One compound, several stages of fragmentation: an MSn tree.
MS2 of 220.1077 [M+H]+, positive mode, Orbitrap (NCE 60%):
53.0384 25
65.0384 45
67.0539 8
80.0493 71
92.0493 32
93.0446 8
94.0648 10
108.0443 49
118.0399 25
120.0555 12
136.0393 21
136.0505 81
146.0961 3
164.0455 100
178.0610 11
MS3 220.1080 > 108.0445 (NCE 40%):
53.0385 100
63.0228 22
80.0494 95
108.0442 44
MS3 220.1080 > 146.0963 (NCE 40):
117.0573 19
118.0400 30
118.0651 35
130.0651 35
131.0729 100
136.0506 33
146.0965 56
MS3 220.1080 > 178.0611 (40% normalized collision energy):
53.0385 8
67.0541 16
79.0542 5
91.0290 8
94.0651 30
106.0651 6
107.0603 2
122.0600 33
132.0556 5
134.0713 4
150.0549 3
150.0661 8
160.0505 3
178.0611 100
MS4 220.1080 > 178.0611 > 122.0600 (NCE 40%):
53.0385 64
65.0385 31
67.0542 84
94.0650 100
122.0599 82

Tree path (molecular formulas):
C11H14N3O2+ -(C3H6)-> C8H8N3O2+ -(CN2O)-> C7H8NO+
- Formula: C11H13N3O2
- Identify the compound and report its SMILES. CCC(C)n1ncc2cc(C(=O)O)cnc21
